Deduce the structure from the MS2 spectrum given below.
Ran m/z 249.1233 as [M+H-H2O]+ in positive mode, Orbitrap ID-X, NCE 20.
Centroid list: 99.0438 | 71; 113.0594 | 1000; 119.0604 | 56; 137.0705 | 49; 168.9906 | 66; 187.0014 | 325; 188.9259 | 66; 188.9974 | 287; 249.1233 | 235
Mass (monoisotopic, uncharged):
266.1267
Which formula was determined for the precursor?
C13H17N2O3+
Main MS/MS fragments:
137.0705 C7H9N2O+; 119.0604 C7H7N2+; 113.0594 C6H9O2+; 99.0438 C5H7O2+
Write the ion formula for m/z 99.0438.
C5H7O2+
Anyone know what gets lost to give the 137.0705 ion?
C6H8O2
Give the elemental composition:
C13H18N2O4
RDBE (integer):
6
What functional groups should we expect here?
carboxylic acid, amide, methoxy, pyridine
Predicted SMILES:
COCC(C)(CC(=O)O)NC(=O)c1cccc(C)n1
